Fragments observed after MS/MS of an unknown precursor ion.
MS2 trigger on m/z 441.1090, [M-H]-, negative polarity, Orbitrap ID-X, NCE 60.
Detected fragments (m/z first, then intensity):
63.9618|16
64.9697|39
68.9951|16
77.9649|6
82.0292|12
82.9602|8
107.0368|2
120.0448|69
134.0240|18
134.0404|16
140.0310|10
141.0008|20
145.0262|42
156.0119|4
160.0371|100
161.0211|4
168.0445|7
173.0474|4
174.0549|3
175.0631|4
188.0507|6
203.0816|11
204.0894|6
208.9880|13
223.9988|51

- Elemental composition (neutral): C20H21F3N2O4S
- Any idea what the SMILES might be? CCOc1ccc(N2CC(CNS(=O)(=O)c3ccccc3C(F)(F)F)CC2=O)cc1
